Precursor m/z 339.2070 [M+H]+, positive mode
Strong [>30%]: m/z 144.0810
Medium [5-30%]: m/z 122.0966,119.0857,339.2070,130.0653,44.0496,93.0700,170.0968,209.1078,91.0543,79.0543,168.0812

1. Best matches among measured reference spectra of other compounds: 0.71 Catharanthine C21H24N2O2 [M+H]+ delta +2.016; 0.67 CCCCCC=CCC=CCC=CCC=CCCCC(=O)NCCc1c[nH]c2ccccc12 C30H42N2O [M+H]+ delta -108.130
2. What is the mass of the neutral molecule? 338.1994
3. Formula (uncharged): C21H26N2O2
4. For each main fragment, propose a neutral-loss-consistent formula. 209.1078 C14H13N2+, 170.0968 C12H12N+, 144.0810 C10H10N+, 130.0653 C9H8N+, 122.0966 C8H12N+, 119.0857 C9H11+, 93.0700 C7H9+, 44.0496 C2H6N+
5. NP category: Alkaloids; Tryptophan alkaloids
6. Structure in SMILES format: CCC1CC2CN3CCc4c([nH]c5ccccc45)C(C(=O)OC)(C2)C13
7. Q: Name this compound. Coronaridine
8. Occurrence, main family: Apocynaceae
9. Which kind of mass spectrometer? Orbitrap ID-X
10. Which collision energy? NCE 60
